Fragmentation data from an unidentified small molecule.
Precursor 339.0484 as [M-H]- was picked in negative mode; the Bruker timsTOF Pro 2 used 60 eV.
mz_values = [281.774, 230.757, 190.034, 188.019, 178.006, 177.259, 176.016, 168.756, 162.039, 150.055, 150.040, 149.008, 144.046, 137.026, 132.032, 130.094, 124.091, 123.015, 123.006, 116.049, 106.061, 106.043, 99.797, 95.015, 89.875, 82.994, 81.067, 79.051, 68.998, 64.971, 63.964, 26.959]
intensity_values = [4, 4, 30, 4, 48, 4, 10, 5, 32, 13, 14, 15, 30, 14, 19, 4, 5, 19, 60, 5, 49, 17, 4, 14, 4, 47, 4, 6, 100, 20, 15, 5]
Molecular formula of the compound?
C14H16N2O4S2
Structure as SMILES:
CNS(=O)(=O)c1cc(C(=O)N(Cc2ccsc2)C2CC2)co1
Proposed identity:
N-cyclopropyl-5-(methylsulfamoyl)-N-[(thiophen-3-yl)methyl]furan-3-carboxamide
